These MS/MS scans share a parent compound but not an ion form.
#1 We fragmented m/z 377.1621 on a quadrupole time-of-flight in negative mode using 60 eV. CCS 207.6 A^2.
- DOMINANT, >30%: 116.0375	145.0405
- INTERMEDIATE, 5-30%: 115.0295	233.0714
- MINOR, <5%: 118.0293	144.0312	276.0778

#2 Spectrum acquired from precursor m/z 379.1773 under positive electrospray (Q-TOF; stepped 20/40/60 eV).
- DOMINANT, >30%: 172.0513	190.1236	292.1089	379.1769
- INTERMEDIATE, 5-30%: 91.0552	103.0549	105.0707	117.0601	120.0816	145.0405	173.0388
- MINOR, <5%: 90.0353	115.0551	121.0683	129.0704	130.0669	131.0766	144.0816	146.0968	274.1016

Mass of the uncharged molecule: 378.1694 from 377.1621 as [M-H]-, 378.1700 from 379.1773 as [M+H]+.
Formula	C21H22N4O3
Fragments	from the [M+H]+ precursor, 292.1089 C17H14N3O2+, 190.1236 C12H16NO+, 172.0513 C9H6N3O+, 145.0405 C8H5N2O+, 105.0707 C8H9+
Smiles	C(=O)(NC(CN1CCOCC1)c1ccccc1)c1n[nH]c2ccccc2c1=O
